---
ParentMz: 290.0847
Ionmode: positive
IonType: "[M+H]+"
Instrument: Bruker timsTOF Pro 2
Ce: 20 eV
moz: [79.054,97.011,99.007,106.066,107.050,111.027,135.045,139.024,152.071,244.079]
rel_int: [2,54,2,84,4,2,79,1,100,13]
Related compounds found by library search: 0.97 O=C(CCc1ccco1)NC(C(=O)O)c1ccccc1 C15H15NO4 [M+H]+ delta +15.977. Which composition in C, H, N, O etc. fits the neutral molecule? C15H15NO3S. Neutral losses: CH2O2 (formic acid (or H2O + CO)) to 244.079. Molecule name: (2S)-2-phenyl-2-[3-(thiophen-2-yl)propanamido]acetic acid. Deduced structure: O=C(CCc1cccs1)NC(C(=O)O)c1ccccc1.
